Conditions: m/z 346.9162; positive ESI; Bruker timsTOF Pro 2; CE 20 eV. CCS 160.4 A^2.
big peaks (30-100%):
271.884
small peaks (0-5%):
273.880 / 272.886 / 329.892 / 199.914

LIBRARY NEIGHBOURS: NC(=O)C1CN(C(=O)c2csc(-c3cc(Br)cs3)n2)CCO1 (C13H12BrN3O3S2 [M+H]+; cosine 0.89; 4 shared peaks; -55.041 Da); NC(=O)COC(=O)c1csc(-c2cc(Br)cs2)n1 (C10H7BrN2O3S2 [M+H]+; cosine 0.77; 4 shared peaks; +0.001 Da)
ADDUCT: [M+H]+
FORMULA: C10H7BrN2O3S2
SMILES: NC(=O)COC(=O)c1csc(-c2ccc(Br)s2)n1
